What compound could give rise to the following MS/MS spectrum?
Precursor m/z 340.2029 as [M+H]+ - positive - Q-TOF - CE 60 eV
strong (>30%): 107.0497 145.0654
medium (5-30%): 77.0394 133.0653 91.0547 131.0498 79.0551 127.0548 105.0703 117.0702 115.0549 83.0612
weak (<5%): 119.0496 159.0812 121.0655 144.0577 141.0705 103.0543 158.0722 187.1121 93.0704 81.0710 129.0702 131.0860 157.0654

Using [M+H]+, the arithmetic 340.2029 - 1.0073 gives 339.1956 Da for M.
Of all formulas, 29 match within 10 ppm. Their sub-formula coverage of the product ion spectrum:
C17H26FN3O3 -0.6 ppm, 94%
C20H25N3O2 +2.8 ppm, 100%
C15H26ClN7 +5.3 ppm, 94%
C13H22FN9O +7.3 ppm, 100%
Tied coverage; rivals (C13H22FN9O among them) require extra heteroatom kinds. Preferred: C20H25N3O2, +2.8 ppm, RDBE 10.
Interpreting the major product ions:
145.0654 C10H9O+, loss of C10H17N3O
133.0653 C9H9O+, loss of C11H17N3O
131.0498 C9H7O+, loss of C11H19N3O
127.0548 C10H7+, loss of C10H19N3O2
107.0497 C7H7O+, loss of C13H19N3O
105.0703 C8H9+, loss of C12H17N3O2
91.0547 C7H7+, loss of C13H19N3O2; benzyl/tropylium
79.0551 C6H7+, loss of C14H19N3O2
77.0394 C6H5+, loss of C14H21N3O2; phenyl
Parts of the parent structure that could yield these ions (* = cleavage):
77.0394 *c1ccccc1*
Output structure Cc1cnn(CCC(=O)NC2CC3(CCCC3)Oc3ccccc32)c1, formula C20H25N3O2.
Note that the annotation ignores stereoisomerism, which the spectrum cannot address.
